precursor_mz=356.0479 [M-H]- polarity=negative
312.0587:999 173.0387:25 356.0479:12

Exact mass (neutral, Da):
357.0550
Composition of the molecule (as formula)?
C14H16ClN3O4S
Assign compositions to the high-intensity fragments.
312.0587 C13H15ClN3O2S-
What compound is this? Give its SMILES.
Cc1ccc(Cl)c(C(=O)O)c1NS(=O)(=O)c1cn(C(C)C)cn1
Instrument:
Bruker timsTOF Pro 2
CE:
20 eV
CCS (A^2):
172.3
